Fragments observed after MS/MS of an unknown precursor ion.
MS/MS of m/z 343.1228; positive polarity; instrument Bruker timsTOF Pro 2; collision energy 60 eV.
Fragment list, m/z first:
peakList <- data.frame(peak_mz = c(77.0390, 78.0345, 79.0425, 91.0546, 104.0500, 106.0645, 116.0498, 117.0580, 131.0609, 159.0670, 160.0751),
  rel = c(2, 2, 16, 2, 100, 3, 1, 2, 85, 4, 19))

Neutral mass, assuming [M+H]+: 343.1228 - 1.0073 = 342.1155 Da.
Candidates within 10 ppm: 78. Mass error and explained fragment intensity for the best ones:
C17H15F5N2 0.0 ppm, 100%
C10H18N10S2 -0.6 ppm, 100%
C17H18N4O2S +1.4 ppm, 100%
Peak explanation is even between C17H18N4O2S and C17H15F5N2. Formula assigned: C17H18N4O2S (+1.4 ppm, RDBE 11).
Major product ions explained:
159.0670 C8H7N4+, loss of C9H12O2S
79.0425 C5H5N+, loss of C12H14N3O2S
For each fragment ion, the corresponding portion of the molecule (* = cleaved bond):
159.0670 *Nc1cc(-c2ccncc2)n[nH]1
79.0425 *c1ccncc1
Pretty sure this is CC(CS(=O)(=O)Nc1cc(-c2ccncc2)n[nH]1)c1ccccc1 - formula checks out as C17H18N4O2S.
